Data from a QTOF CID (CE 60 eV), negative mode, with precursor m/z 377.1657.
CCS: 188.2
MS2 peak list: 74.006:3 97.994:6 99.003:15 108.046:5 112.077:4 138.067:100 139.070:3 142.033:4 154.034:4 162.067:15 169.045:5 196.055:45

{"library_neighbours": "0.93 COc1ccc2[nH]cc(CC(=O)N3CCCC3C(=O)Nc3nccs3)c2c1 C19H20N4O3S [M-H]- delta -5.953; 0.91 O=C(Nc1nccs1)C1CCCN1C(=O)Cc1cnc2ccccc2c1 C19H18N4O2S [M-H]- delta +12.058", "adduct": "[M-H]-", "formula": "C18H26N4O3S", "precursor_ion": "C18H25N4O3S-", "fragments": "196.055 C8H10N3OS-, 169.045 C7H9N2OS-, 108.046 C6H6NO-, 99.003 C3H3N2S-, 97.994 C3H2N2S-", "groups": "amide; pyrrolidine; thiazole", "smiles": "CC(CC(=O)N1CCCC1C(=O)Nc1nccs1)NC(=O)C1CCCC1"}
